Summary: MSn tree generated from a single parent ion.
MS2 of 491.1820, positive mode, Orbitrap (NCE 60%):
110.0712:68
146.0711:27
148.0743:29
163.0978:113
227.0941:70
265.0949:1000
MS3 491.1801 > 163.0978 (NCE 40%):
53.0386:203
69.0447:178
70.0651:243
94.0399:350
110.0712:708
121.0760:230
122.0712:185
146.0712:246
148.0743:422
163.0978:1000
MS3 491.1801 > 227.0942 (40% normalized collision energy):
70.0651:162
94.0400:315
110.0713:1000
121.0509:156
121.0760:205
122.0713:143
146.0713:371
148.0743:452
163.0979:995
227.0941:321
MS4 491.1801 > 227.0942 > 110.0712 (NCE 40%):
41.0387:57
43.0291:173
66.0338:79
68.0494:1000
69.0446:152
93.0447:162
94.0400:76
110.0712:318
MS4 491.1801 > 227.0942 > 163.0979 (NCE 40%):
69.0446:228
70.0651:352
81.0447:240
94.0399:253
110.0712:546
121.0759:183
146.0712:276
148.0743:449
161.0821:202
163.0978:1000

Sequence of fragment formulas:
C23H23F4N6O2+ -(C15H12F4N2O2)-> C8H11N4+
C23H23F4N6O2+ -(C14H11F3N2)-> C9H12FN4O2+ -(CHFO2)-> C8H11N4+
ADDUCT	[M+H]+
FORMULA	C23H22F4N6O2
SMILES	Cc1cc(C(C)Nc2nccc(N3C(=O)OCC3C(C)F)n2)ncc1-c1ccnc(C(F)(F)F)c1
